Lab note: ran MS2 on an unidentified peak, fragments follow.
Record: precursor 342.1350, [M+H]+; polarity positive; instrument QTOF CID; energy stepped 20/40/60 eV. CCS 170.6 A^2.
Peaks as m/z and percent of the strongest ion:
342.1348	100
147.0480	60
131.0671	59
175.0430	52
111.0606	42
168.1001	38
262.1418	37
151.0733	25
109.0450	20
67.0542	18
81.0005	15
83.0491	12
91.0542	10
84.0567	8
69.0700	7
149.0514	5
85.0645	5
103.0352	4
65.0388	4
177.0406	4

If [M+H]+ is correct, the neutral compound is 342.1350 - 1.0073 = 341.1277 Da.
Formula: C14H22F3NO3S, +1.4 ppm, RDBE 3 (one of 55 candidates at 10 ppm).
How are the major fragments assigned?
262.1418 C13H19F3NO+, loss of CH4O2S
175.0430 C7H11O3S+, loss of C7H12F3N
168.1001 C7H13F3N+, loss of C7H10O3S
151.0733 C7H10F3+, loss of C7H13NO3S
147.0480 C6H11O2S+, loss of C8H12F3NO
131.0671 C7H9F2+, loss of C7H14FNO3S
111.0606 C7H8F+, loss of C7H15F2NO3S
109.0450 C7H6F+, loss of C7H17F2NO3S
67.0542 C5H7+, loss of C9H16F3NO3S
Fragment-to-structure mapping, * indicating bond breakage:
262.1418 *CC1(CC(=O)NC2CCCCC2C(F)(F)F)CC1
175.0430 *C(=O)CC1(CS(C)(=O)=O)CC1
168.1001 *NC1CCCCC1C(F)(F)F
151.0733 *C1CCCCC1C(F)(F)F
Answer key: 2-[1-(methanesulfonylmethyl)cyclopropyl]-N-[2-(trifluoromethyl)cyclohexyl]acetamide (C14H22F3NO3S); SMILES CS(=O)(=O)CC1(CC(=O)NC2CCCCC2C(F)(F)F)CC1
